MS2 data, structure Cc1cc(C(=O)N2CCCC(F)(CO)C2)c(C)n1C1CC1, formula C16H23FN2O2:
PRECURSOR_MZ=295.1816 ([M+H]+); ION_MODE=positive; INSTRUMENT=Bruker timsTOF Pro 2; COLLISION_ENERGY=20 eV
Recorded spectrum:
-----
130.0664;7
140.0711;5
160.0775;43
162.0919;66
275.1757;16
295.1822;100
-----
